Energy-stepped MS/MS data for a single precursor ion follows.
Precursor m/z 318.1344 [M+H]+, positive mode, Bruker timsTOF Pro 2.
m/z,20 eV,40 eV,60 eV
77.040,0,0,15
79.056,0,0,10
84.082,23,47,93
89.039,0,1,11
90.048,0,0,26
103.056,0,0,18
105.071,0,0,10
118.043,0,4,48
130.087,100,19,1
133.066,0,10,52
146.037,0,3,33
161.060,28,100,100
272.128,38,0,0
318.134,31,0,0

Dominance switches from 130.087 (C6H12NO2+) to 161.060 (C10H9O2+) across the collision energy range.
- For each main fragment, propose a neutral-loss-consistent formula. 272.128 C16H18NO3+, 161.060 C10H9O2+, 146.037 C9H6O2+, 133.066 C9H9O+, 130.087 C6H12NO2+, 118.043 C8H6O+, 105.071 C8H9+, 103.056 C8H7+
- Formula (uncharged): C17H19NO5
- Please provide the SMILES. COc1ccc2c(CC(=O)N3CCCCC3C(=O)O)coc2c1
